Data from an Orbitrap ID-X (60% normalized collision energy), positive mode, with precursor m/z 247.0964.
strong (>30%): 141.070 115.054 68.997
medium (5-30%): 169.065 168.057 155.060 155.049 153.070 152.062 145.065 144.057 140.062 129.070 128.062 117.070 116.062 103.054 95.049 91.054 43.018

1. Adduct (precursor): [M+H]+
2. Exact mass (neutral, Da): 246.0892
3. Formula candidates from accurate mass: C14H14O4 (-0.3 ppm), C9H15ClN4O2 (+3.1 ppm), C9H17F3O2S (-4.1 ppm), C9H14F4O3 (+4.9 ppm), C11H15FO5 (-5.0 ppm); 9 CHNOPSFCl formulas within 5 ppm
4. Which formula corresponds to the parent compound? C14H14O4
5. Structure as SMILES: COC1=CC(=O)OC(C=Cc2ccccc2)C1O
